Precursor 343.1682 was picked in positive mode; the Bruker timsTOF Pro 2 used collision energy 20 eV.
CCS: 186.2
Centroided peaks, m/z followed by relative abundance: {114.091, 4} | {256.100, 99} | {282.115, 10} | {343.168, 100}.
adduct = [M+H]+
neutral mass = 342.1604
fragments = 282.115 C15H13FN5+; 256.100 C13H11FN5+; 114.091 C6H12NO+
formula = C17H19FN6O
smiles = OCCN1CCN(c2ncnc3c2cnn3-c2ccc(F)cc2)CC1
name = 2-{4-[1-(4-fluorophenyl)-1H-pyrazolo[3,4-d]pyrimidin-4-yl]piperazin-1-yl}ethan-1-ol
